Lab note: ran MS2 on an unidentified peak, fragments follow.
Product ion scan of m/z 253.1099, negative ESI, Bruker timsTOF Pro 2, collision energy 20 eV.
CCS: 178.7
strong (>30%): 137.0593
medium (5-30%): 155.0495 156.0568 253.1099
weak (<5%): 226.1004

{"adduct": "[M-H]-", "formula": "C14H14N4O", "smiles": "N#Cc1ccc(CNc2nnc(CC3CC3)o2)cc1", "name": "4-({[5-(cyclopropylmethyl)-1,3,4-oxadiazol-2-yl]amino}methyl)benzonitrile"}
